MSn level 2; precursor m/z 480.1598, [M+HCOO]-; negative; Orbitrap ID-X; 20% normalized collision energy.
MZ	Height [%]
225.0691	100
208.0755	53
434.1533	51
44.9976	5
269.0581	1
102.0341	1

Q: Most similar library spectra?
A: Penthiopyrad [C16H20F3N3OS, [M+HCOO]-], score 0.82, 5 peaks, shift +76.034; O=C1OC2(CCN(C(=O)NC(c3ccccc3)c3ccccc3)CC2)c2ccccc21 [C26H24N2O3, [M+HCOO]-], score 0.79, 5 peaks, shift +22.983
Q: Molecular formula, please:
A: C24H25N3O3S
Q: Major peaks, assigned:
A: 434.1533 C24H24N3O3S-
Q: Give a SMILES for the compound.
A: Cc1ccc(N2CCCS2(=O)=O)cc1NC(=O)NC(c1ccccc1)c1ccccc1
